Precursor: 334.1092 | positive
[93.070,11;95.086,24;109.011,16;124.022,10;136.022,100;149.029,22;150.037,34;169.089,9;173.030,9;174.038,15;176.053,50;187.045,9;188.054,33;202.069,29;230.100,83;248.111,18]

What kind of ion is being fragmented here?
[M+H]+
Deduce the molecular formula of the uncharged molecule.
C15H18F3NO2S
Resolved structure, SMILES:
O=S(c1ccccc1N1CC2CCC(O)CC2C1)C(F)(F)F
Name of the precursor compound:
rac-(3aR,5R,7aS)-2-(2-trifluoromethanesulfinylphenyl)-octahydro-1H-isoindol-5-ol
Which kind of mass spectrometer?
Bruker timsTOF Pro 2
CE:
60 eV
Collision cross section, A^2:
164.3
